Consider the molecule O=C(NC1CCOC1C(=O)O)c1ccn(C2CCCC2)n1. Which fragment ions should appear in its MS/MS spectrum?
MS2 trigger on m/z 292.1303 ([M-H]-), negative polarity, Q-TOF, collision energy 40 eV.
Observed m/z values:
[67.031,11] [C3H3N2-]
[133.074,2]
[133.078,4] [C8H9N2-]
[135.093,100] [C8H11N2-]
[178.098,48] [C9H12N3O-]
[220.108,4] [C11H14N3O2-]
[292.129,14] [C14H18N3O4-]
Ion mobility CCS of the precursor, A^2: 175.8
